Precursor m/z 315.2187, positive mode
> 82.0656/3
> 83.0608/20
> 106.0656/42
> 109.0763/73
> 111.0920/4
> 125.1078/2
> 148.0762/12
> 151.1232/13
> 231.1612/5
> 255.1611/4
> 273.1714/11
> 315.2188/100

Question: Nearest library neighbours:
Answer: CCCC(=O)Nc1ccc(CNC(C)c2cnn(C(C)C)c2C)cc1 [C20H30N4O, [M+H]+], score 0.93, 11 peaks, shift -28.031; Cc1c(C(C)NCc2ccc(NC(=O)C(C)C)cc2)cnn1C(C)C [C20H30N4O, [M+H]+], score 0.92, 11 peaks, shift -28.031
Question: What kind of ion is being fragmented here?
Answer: [M+H]+
Question: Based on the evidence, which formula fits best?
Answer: C18H26N4O
Question: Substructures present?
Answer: amide, secondary amine, benzene ring, pyrazole
Question: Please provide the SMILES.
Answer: CC(=O)Nc1ccc(CNC(C)c2cnn(C(C)C)c2C)cc1
Question: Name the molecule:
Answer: N-{4-[({1-[5-methyl-1-(propan-2-yl)-1H-pyrazol-4-yl]ethyl}amino)methyl]phenyl}acetamide
Question: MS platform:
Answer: Bruker timsTOF Pro 2
Question: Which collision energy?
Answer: 20/40/60 eV combined
Question: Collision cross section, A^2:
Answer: 168.9
